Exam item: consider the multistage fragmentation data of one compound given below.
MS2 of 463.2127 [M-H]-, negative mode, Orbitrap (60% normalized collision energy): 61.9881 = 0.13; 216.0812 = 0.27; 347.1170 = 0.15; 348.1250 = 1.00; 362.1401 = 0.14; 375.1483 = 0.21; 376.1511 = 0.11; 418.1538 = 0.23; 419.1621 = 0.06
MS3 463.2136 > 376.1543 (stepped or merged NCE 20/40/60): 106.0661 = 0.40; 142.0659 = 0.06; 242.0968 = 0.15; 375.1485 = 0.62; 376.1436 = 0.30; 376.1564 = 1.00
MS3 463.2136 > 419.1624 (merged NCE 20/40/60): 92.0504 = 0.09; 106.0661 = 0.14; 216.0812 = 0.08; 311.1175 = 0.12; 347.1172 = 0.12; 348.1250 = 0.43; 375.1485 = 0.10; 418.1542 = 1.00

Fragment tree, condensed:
C29H27N4O2- -(C2H6N)-> C27H21N3O2-
FORMULA: C29H28N4O2
SMILES: C(=Nc1ccc(CN(C)C)cc1)(c1ccccc1)c1c(O)[nH]c2cc(C#CC(=O)NCC)ccc12
